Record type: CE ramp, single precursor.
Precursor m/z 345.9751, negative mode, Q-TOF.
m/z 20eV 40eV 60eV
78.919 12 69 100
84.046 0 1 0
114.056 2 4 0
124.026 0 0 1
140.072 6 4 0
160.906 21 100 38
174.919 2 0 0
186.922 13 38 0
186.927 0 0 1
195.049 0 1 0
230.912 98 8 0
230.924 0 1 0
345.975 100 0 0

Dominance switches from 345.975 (C12H13BrNO4S-) to 78.919 (Br-) across the collision energy range.
ADDUCT: [M-H]-
FRAGMENTS: 230.912 C7H4BrO2S-; 186.922 C6H4BrS-; 160.906 C4H2BrS-; 78.919 Br-
FORMULA: C12H14BrNO4S
SMILES: O=C(O)C(Cc1sccc1Br)NC(=O)C1CCCO1
